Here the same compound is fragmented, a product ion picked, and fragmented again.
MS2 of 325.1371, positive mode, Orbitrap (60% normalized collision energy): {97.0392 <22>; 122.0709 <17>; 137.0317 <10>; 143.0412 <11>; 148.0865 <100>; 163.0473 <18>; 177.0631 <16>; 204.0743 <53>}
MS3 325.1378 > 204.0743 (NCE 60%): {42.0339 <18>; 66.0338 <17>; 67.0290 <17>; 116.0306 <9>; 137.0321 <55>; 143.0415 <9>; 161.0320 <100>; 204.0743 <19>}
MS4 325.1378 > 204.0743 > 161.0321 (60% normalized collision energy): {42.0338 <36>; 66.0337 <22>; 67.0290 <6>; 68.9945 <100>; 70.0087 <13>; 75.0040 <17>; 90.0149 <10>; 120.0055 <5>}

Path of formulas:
C14H16F3N6+ -(C6H7N3)-> C8H9F3N3+ -(C2H5N)-> C6H4F3N2+
adduct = [M+H]+
formula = C14H15F3N6
smiles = Cc1nc(N2CCN(c3cnccn3)CC2)cc(C(F)(F)F)n1
